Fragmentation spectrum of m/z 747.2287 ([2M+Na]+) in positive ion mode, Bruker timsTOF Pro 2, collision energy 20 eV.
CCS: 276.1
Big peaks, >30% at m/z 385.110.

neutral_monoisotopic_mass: 362.1201. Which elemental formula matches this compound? C20H18N4OS. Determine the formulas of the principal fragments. 385.110 C20H18N4NaOS+. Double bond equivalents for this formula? 14.
